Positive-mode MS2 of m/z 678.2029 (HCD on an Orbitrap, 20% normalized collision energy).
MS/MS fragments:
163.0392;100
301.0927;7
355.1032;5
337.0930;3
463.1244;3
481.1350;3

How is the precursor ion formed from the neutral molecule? [M+NH4]+
Molecular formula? C31H32O16
Structure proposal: C(C(=O)O)C(C)(O)CC(=O)OC1C(OC(=O)C=Cc2ccc(O)c(O)c2)CC(O)(C(=O)O)CC1OC(=O)C=Cc1ccc(O)c(O)c1
